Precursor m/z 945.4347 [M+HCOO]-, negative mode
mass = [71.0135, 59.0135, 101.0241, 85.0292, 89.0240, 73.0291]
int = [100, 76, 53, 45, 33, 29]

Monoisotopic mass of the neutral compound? 900.4355
Based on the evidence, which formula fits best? C44H68O19
Fragmentation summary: 101.0241 C4H5O3-, 71.0135 C3H3O2-, 59.0135 C2H3O2-
Compound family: Steroid lactones
Give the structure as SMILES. C1(OC2CCC3(C)C(CCC4C3CCC3(C)C(C5=CC(=O)OC5)C(OC(C)=O)CC43O)C2)CC(OC)C(OC2OC(COC3OC(CO)C(O)C(O)C3O)C(O)C(O)C2O)C(C)O1
Name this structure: challenge-055
Which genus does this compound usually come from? Nerium
Which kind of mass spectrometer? Orbitrap ID-X
CE: stepped or merged NCE 15/20/60
